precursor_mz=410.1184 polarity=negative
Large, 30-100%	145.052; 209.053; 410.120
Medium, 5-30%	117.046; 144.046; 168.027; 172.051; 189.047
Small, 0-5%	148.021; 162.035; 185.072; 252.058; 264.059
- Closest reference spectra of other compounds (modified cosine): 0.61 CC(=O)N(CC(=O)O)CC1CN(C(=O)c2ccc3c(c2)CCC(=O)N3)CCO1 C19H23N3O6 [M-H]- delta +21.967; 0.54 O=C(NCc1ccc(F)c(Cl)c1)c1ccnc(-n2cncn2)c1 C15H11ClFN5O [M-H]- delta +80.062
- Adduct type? [M-H]-
- Which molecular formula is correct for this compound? C19H15F2N7O2
- Peak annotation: 168.027 C8H4F2NO-; 145.052 C7H5N4-; 144.046 C9H6NO-
- SMILES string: O=C(Cc1noc(Cn2nnc(-c3ccccc3)n2)n1)NCc1ccc(F)cc1F
- Instrument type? Bruker timsTOF Pro 2
- CE: 20 eV
- Collision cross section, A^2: 189.6
